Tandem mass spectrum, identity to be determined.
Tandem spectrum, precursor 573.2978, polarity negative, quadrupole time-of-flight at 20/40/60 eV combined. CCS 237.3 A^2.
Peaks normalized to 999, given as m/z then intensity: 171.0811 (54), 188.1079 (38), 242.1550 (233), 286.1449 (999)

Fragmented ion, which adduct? [2M-H]-
Which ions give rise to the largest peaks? 286.1449 C17H20NO3-, 242.1550 C16H20NO-, 188.1079 C12H14NO-, 171.0811 C12H11O-
What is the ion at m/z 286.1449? C17H20NO3-
Give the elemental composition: C17H21NO3
Resolved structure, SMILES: O=C(O)C1CCN(C(=O)C2(Cc3ccccc3)CCC2)C1
